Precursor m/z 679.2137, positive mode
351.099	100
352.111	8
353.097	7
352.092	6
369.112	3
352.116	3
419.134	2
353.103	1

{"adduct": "[2M+Na]+", "formula": "C15H16N6OS", "instrument": "Bruker timsTOF Pro 2", "collision_energy": "20 eV", "ccs": "254.9"}
